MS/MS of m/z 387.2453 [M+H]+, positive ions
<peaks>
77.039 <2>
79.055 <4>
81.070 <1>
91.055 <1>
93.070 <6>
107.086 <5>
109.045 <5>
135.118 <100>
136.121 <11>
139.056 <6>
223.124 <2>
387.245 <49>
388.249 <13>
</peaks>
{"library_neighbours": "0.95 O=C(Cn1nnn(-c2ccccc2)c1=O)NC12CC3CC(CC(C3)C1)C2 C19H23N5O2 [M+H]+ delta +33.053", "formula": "C23H31FN2O2", "groups": "amide, methoxy, tertiary amine, benzene ring, piperazine, aryl fluoride", "smiles": "C1C2CC3CC1CC(C(=O)N1CCN(Cc4cc(F)ccc4OC)CC1)(C3)C2", "name": "1-(adamantane-1-carbonyl)-4-[(5-fluoro-2-methoxyphenyl)methyl]piperazine", "instrument": "Bruker timsTOF Pro 2", "collision_energy": "20/40/60 eV combined", "ccs": "200.3"}
